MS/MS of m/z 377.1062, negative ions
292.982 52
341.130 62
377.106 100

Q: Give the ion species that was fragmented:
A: [M+Cl]-
Q: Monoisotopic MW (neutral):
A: 342.1380
Q: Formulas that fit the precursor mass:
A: C14H28ClFN2S2 (+0.4 ppm), C15H23F4O2P (-1.1 ppm), C19H19FN2O3 (-3.4 ppm); 35 CHNOPSFCl formulas within 5 ppm
Q: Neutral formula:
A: C19H19FN2O3
Q: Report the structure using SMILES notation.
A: O=C(COc1ccc(F)cc1)NC1CCC(=O)NC1c1ccccc1
Q: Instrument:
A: Orbitrap ID-X
Q: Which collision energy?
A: NCE 15%
